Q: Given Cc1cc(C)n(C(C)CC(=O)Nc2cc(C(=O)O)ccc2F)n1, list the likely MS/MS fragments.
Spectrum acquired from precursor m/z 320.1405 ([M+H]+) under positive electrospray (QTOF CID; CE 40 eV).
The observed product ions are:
> 30 %: [97.076,123.092,154.030,206.062]
5–30 %: [69.034,112.056,138.035,163.043,165.102,182.025,186.056,224.072]
≤ 5 %: [106.029,110.040,156.045]
CCS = 177.8
